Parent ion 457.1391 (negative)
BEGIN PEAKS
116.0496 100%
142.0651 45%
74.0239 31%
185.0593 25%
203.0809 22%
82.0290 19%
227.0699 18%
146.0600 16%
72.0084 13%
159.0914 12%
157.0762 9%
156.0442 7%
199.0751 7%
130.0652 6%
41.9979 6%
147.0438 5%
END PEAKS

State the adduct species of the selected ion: [M-H]-. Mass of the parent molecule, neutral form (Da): 458.1478. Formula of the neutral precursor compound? C26H22N2O6. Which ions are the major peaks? 142.0651 C10H8N-; 116.0496 C8H6N-; 74.0239 C2H4NO2-. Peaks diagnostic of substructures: 74.0239 = glycinate. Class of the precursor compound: Coumarins and derivatives / Furanocoumarins. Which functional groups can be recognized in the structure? carboxylic acid; amide; benzene ring; indole; furan. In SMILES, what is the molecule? Cc1coc2cc3oc(=O)c(CC(=O)NC(Cc4c[nH]c5ccccc45)C(=O)O)c(C)c3cc12. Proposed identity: EiM07-29544. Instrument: Orbitrap ID-X. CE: NCE 60.
